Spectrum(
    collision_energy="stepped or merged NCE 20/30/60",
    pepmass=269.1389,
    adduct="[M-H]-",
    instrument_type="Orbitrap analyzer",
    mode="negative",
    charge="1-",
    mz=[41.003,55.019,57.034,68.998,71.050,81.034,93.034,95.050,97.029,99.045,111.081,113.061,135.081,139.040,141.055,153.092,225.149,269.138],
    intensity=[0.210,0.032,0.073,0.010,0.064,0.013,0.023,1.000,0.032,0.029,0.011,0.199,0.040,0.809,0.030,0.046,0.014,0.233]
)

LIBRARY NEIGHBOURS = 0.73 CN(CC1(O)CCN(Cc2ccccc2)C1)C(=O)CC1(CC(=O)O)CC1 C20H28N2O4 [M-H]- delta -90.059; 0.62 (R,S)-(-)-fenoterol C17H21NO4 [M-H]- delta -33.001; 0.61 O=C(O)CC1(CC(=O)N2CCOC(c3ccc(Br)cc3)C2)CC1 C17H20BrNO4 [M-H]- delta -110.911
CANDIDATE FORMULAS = C14H22O5 (-2.0 ppm), C15H23FOS (+3.0 ppm), C7H22N6O3S (-4.6 ppm); 9 CHNOPSFCl formulas within 5 ppm
FORMULA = C14H22O5
RDBE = 4
CLASS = Pyrans / Pyranones and derivatives
GROUPS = alcohol
SMILES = Cc1c(O)cc(CC(O)C(C)C(O)C(C)C)oc1=O
